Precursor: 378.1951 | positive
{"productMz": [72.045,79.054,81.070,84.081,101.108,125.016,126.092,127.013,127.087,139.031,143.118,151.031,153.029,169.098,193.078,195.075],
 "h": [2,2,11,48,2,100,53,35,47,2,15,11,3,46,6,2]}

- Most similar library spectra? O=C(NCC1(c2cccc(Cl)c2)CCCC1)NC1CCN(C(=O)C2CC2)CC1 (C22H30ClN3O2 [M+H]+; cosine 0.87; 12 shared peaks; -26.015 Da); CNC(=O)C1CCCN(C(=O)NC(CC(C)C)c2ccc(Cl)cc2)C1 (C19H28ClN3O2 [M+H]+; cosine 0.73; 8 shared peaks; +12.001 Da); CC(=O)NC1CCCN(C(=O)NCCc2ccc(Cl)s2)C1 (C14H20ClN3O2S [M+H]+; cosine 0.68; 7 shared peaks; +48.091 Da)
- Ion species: [M+H]+
- Neutral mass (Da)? 377.1870
- Predicted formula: C20H28ClN3O2
- Formula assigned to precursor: C20H29ClN3O2+
- Top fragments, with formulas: 169.098 C8H13N2O2+, 151.031 C9H8Cl+, 143.118 C7H15N2O+, 127.087 C6H11N2O+, 126.092 C7H12NO+, 125.016 C7H6Cl+, 84.081 C5H10N+, 81.070 C6H9+
- Double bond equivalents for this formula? 8
- Inferred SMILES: c1cc(Cl)cc(C(NC(=O)NC2CCN(C(C)=O)CC2)C2CCCC2)c1
- Instrument: Bruker timsTOF Pro 2
- Collision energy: 40 eV
- CCS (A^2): 189.1
